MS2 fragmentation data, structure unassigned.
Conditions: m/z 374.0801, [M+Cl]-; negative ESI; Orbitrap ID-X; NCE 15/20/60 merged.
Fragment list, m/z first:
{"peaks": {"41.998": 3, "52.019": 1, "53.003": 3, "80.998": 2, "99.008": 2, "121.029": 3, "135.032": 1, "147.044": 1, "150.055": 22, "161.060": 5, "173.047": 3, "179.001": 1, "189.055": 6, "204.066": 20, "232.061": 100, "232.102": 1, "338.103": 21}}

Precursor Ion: C19H17ClNO5-
Formula: C19H17NO5
Groups: ester, lactone, amide, methoxy, benzene ring
Smiles: COC(=O)c1ccc(NC(=O)C2CC(=O)OC2c2ccccc2)cc1
